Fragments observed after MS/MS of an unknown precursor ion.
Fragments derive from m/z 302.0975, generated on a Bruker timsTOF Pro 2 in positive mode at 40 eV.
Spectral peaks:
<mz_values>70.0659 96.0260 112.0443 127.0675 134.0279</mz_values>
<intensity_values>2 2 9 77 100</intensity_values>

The [M+H]+ assignment implies a neutral mass of 302.0975 - 1.0073 = 301.0902 Da.
Accurate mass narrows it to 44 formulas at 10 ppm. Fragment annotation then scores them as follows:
C10H10F3N7O +1.1 ppm, 100%
C12H14ClF2N5 -1.2 ppm, 100%
C12H16FN3O3S +1.9 ppm, 100%
C13H9F2N7 +4.9 ppm, 100%
Explained-intensity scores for C12H16FN3O3S and C13H9F2N7 are indistinguishable; the molecular formula is C12H16FN3O3S (+1.9 ppm, RDBE 6).
Fragments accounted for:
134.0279 C4H8NO2S+, loss of C8H9FN2O
127.0675 C6H8FN2+, loss of C6H9NO3S
Structural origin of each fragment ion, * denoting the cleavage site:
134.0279 *CN1CCCS1(=O)=O
127.0675 *N(C)c1ncccc1F
Matched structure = 3-(1,1-dioxo-1lambda6,2-thiazolidin-2-yl)-N-(3-fluoropyridin-2-yl)-N-methylpropanamide, C12H16FN3O3S, CN(C(=O)CCN1CCCS1(=O)=O)c1ncccc1F
